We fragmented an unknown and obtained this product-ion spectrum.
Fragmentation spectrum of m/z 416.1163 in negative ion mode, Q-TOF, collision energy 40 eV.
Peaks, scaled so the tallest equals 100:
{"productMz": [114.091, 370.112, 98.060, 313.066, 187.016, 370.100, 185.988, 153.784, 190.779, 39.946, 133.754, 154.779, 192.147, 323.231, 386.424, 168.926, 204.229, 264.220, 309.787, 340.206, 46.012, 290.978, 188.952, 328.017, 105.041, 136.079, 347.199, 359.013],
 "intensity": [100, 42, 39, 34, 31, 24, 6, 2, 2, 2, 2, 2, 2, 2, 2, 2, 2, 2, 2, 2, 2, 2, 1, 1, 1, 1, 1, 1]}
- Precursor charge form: [M+HCOO]-
- Exact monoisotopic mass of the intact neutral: 371.1167
- Precursor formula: C18H24Cl2N3O4-
- So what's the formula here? C17H23Cl2N3O2
- Calculate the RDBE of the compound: 7
- Identify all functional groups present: alcohol; aniline nitrogen; urea; benzene ring; pyrrolidine; aryl chloride
- Assigned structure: C1CC(NC(=O)N2CC(C(C)(C)O)C2)CN1c1ccc(Cl)cc1Cl
